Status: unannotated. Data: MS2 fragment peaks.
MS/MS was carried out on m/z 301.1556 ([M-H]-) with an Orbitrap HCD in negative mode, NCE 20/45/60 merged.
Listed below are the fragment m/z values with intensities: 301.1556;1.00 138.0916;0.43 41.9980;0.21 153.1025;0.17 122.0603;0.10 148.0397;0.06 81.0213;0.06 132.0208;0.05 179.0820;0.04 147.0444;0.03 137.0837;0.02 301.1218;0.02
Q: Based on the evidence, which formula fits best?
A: C17H22N2O3
Q: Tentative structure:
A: COc1ccc(CC(=O)NNC2=CC(=O)CC(C)(C)C2)cc1
